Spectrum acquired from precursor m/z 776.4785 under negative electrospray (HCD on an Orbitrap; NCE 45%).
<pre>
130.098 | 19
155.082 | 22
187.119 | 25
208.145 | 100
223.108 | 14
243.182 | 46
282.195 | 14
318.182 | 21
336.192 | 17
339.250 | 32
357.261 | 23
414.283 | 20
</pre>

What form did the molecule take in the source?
[M-H]-
What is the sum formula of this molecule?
C36H63N11O8
What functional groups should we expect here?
amide, primary amine, guanidine, furan
Any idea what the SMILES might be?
CCC(C)C(NC(=O)C(CC(C)C)NC(=O)c1ccco1)C(=O)NCC(=O)NC(CCCN=C(N)N)C(=O)NC(CC(C)C)C(=O)NC(CCCN)C(N)=O
Identify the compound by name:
2-furoyl-LIGRLO-amide
